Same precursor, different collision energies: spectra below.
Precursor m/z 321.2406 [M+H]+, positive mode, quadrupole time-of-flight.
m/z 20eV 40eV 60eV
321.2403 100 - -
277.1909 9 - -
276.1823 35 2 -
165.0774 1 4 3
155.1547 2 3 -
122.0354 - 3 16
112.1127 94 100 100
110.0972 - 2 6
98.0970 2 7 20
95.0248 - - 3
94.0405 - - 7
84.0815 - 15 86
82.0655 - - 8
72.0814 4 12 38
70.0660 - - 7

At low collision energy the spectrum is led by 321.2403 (C16H29N6O+); at high energy, 112.1127 (C7H14N+) takes over.
{"fragments": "276.1823 C14H22N5O+, 122.0354 C5H4N3O+, 112.1127 C7H14N+, 98.0970 C6H12N+, 84.0815 C5H10N+, 72.0814 C4H10N+", "formula": "C16H28N6O", "smiles": "CCN1CCCC1CN(CCN(C)C)C(=O)c1cncnc1N"}
